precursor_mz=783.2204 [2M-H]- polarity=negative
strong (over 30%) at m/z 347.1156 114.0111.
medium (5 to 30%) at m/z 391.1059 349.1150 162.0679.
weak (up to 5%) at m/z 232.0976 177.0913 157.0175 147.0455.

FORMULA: C19H21ClN2O5
FRAGMENTS: 391.1059 C19H20ClN2O5-; 147.0455 C9H7O2-; 114.0111 C5H5ClN-
SMILES: COc1cc2c(cc1OC)C(CC(=O)O)N(C(=O)c1cc(Cl)cn1C)CC2
NAME: 2-[2-(4-chloro-1-methyl-1H-pyrrole-2-carbonyl)-6,7-dimethoxy-1,2,3,4-tetrahydroisoquinolin-1-yl]acetic acid
INSTRUMENT: Bruker timsTOF Pro 2
COLLISION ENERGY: 60 eV
CCS: 265.4
